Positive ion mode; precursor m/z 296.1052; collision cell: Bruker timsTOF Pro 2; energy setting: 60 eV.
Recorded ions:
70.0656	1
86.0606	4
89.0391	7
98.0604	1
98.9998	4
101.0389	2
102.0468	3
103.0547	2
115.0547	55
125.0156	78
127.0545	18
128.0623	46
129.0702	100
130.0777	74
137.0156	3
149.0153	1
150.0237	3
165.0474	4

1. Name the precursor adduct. [M+H]+
2. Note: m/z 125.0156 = C7H6Cl+
3. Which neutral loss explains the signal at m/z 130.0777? C5H9ClNO3
4. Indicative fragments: 125.0156 = chlorobenzyl
5. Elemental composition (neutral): C15H18ClNO3
6. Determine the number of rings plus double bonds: 7
7. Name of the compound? 5-[2-(3-chlorophenyl)pyrrolidin-1-yl]-5-oxopentanoic acid
8. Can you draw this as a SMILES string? O=C(O)CCCC(=O)N1CCCC1c1cccc(Cl)c1
